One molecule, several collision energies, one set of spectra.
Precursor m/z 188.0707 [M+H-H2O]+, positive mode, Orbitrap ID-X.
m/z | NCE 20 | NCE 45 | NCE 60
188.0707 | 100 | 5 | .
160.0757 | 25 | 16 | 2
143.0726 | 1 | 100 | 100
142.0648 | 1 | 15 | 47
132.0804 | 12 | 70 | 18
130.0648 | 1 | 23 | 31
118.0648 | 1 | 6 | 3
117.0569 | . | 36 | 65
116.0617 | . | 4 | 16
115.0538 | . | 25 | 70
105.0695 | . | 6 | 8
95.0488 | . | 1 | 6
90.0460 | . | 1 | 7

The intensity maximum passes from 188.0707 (C11H10NO2+) at low energy to 143.0726 (C10H9N+) at high energy.
What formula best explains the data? C11H11NO3. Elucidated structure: O=C(O)Cn1cc(CO)c2ccccc21.
